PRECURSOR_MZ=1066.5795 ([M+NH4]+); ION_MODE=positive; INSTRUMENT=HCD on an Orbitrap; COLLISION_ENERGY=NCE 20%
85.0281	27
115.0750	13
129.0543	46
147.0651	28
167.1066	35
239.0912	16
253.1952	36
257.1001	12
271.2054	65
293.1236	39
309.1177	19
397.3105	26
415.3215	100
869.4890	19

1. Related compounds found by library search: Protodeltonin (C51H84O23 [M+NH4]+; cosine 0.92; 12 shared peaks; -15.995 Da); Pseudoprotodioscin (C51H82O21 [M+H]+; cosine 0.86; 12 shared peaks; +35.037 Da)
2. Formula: C51H84O22
3. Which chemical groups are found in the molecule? alcohol, glycoside, steroid-type tetracycle
4. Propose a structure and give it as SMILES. CC(CCC1(O)OC2CC3C4CC=C5CC(OC6OC(CO)C(OC7OC(C)C(O)C(O)C7O)C(O)C6OC6OC(C)C(O)C(O)C6O)CCC5(C)C4CCC3(C)C2C1C)COC1OC(CO)C(O)C(O)C1O
5. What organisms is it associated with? Tribulus terrestris, Trigonella foenum-graecum and 22 more
